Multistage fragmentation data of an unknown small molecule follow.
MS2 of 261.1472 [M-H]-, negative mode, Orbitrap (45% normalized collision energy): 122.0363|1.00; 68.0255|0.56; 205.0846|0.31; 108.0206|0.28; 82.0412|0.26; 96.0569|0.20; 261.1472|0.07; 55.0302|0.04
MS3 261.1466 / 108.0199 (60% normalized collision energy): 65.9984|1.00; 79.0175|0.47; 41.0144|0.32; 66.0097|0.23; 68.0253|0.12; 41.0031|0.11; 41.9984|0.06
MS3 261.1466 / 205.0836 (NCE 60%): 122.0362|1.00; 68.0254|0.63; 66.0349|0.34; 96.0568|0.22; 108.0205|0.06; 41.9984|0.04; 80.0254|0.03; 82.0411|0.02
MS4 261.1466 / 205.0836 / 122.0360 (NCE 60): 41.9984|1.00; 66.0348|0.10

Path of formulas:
C12H17N6O-, minus C8H15N3 gives C4H2N3O-
C12H17N6O-, minus C4H8 gives C8H9N6O-, minus C3H5N3 gives C5H4N3O-
Anyone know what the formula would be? C12H18N6O. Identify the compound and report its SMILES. C(C(=O)Nc1cc(C)nn1C(C)(C)C)n1cncn1. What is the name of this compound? N-(1-tert-butyl-3-methyl-1H-pyrazol-5-yl)-2-(1H-1,2,4-triazol-1-yl)acetamide.
